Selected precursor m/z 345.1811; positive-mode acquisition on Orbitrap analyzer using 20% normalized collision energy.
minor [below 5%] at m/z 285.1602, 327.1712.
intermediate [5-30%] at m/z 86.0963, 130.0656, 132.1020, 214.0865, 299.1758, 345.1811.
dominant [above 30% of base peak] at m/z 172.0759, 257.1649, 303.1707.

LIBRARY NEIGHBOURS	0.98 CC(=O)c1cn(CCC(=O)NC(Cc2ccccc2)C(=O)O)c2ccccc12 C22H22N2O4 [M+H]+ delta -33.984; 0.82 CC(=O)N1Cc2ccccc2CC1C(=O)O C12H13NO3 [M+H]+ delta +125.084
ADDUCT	[M+H]+
CANDIDATE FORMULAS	C19H24N2O4 (+0.6 ppm), C11H28N4O6S (+2.5 ppm), C13H25N6O3P (+3.6 ppm), C14H24F4N2O3 (+4.4 ppm); 26 CHNOPSFCl formulas within 5 ppm
FORMULA	C19H24N2O4
RDBE	9
CLASS	Carboxylic acids and derivatives / Amino acids, peptides, and analogues
SMILES	O=C(O)C(CC(C)C)NC(=O)CCn1cc(C(C)=O)c2ccccc21
